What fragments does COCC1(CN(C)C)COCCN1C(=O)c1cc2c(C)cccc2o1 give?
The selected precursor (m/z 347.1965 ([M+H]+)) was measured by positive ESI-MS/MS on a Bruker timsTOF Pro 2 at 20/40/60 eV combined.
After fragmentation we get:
# Tall
302.139,159.045
# Medium
347.197,103.055
# Short
315.170,145.065,77.039
